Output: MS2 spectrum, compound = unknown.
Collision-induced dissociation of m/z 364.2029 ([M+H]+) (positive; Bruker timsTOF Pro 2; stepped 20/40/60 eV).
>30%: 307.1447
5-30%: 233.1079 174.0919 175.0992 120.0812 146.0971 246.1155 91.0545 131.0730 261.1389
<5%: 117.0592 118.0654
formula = C22H25N3O2
rdbe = 12
smiles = Cc1ccc(N2CCC(Nc3cc(C(=O)NC4CC4)ccc3C)C2=O)cc1
